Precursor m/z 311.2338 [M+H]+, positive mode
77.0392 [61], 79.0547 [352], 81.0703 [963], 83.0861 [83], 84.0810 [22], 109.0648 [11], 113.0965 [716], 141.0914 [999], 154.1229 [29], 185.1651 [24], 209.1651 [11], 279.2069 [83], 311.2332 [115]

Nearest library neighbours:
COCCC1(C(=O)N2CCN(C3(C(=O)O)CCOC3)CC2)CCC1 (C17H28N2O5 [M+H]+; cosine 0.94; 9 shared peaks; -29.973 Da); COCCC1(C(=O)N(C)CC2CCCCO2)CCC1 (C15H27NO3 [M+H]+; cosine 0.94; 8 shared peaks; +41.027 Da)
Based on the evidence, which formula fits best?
C17H30N2O3
Note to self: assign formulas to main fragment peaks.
279.2069 C16H27N2O2+, 141.0914 C8H13O2+, 113.0965 C7H13O+, 83.0861 C6H11+, 81.0703 C6H9+, 79.0547 C6H7+, 77.0392 C6H5+
Candidate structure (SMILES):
COCCC1(C(=O)N2CCCN(C(=O)C(C)C)CC2)CCC1
Which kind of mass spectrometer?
Bruker timsTOF Pro 2
Which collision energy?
20/40/60 eV combined
Collision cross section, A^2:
170.2
